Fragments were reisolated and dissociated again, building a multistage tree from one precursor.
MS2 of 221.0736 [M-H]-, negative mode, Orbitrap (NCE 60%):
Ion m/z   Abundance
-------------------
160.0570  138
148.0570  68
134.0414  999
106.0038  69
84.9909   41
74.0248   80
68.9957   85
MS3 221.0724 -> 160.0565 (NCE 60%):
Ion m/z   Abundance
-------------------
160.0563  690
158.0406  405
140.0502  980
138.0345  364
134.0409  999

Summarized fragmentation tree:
C11H10FN2O2- -(CH3NO2)-> C10H7FN-
1. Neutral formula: C11H11FN2O2
2. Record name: 6-Fluoro-DL-tryptophan
3. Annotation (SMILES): NC(Cc1c[nH]c2cc(F)ccc12)C(=O)O
